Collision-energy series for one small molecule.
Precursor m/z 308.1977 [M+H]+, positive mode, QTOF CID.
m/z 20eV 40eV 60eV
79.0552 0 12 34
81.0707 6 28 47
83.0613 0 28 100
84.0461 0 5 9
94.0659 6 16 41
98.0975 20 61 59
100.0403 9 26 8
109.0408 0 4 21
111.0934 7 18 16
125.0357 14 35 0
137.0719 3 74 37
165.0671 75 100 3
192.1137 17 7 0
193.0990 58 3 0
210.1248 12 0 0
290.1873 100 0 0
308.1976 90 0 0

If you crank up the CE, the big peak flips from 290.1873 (C16H24N3O2+) to 83.0613 (C4H7N2+).
Peak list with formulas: 290.1873 C16H24N3O2+; 210.1248 C10H16N3O2+; 193.0990 C10H13N2O2+; 192.1137 C10H14N3O+; 165.0671 C8H9N2O2+; 137.0719 C7H9N2O+; 125.0357 C5H5N2O2+; 111.0934 C6H11N2+
Suggest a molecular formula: C16H25N3O3
State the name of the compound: 3-(3-cyclopentyl-1,2,4-oxadiazol-5-yl)-N-[(1S,2S)-2-hydroxycyclohexyl]propanamide
Structure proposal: O=C(CCc1nc(C2CCCC2)no1)NC1CCCCC1O
